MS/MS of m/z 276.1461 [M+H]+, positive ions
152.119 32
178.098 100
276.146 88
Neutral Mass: 275.1382
Formula: C13H17N5O2
Fragments: 178.098 C9H12N3O+; 152.119 C8H14N3+
Smiles: C1(CNC(=O)Nc2nocc2C)CCc2nccn2C1
Instrument: Bruker timsTOF Pro 2
Collision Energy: 20 eV
Ccs: 164.3
